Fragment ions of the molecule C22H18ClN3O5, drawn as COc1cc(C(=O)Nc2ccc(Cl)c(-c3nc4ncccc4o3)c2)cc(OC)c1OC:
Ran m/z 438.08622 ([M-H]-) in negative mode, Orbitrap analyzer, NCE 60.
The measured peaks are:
peaks = [(65.03901, 15), (81.03391, 37), (109.02890, 31), (120.00842, 37), (122.00021, 10), (135.03185, 53), (137.02370, 100), (155.03418, 13), (176.98531, 10), (270.00705, 11, "C13H5ClN3O2-"), (297.00647, 13), (301.04459, 10), (315.01746, 35), (320.02295, 16), (329.04233, 34), (336.01782, 30), (364.01294, 35), (390.02911, 10, "C20H9ClN3O4-"), (393.01602, 23), (408.03970, 52, "C20H11ClN3O5-")]
